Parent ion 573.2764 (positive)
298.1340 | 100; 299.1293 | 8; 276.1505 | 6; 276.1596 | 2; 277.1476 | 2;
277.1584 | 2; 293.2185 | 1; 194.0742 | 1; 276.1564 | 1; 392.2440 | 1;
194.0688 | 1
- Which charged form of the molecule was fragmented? [2M+Na]+
- Molecular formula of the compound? C15H18FN3O
- List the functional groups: amide; benzene ring; imidazole; aryl fluoride
- Substance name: 4-fluoro-N-methyl-N-(1-methylcyclopentyl)-1H-1,3-benzodiazole-5-carboxamide
- Suggested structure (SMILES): CN(C(=O)c1ccc2[nH]cnc2c1F)C1(C)CCCC1
- MS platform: Bruker timsTOF Pro 2
- Which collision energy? 20 eV
- Collision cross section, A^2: 238.2
